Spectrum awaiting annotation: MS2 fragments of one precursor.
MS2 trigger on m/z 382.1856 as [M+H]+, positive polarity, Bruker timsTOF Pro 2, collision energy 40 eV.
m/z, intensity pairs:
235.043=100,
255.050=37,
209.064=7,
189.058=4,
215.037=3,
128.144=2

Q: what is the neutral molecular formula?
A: C18H22F3N5O
Q: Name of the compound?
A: 3,3-dimethyl-2-(propan-2-yl)-N-{1-[3-(trifluoromethyl)pyridin-2-yl]-1H-pyrazol-3-yl}azetidine-1-carboxamide
Q: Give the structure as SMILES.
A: CC(C)C1N(C(=O)Nc2ccn(-c3ncccc3C(F)(F)F)n2)CC1(C)C
